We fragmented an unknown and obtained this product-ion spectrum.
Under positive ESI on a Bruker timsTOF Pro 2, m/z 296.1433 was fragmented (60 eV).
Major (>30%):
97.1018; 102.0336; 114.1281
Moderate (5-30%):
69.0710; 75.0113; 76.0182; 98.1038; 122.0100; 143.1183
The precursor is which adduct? [M+H]+
Anyone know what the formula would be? C14H21N3O2S
Which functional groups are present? primary amine; nitrile; sulfonamide; benzene ring
Structure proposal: CC(C)CC(C)(CN)NS(=O)(=O)c1ccc(C#N)cc1
